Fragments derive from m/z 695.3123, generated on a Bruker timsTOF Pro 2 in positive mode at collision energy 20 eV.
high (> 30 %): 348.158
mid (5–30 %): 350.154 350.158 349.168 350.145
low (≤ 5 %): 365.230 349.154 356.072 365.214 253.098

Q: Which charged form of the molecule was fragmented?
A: [2M+H]+
Q: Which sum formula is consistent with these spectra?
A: C17H22ClN5O
